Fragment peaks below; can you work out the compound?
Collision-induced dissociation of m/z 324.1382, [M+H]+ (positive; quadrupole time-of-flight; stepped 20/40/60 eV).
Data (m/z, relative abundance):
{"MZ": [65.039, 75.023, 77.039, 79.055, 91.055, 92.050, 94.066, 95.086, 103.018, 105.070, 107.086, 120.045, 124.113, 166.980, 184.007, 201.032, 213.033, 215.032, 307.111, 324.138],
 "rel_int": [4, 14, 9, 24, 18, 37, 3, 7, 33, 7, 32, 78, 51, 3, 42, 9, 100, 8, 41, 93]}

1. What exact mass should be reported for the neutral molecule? 323.1304
2. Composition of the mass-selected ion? C15H22N3O3S+
3. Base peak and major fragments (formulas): 307.111 C15H19N2O3S+, 213.033 C8H9N2O3S+, 184.007 C7H6NO3S+, 124.113 C8H14N+, 120.045 C7H6NO+
4. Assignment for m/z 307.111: C15H19N2O3S+
5. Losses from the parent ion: H3N (ammonia) to 307.111
6. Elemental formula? C15H21N3O3S
7. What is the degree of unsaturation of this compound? 7
8. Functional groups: amide; primary amine; sulfonamide; benzene ring; piperidine
9. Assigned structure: N1(S(=O)(=O)c2cccc(C(N)=O)c2)CC2CCC1(CN)CC2
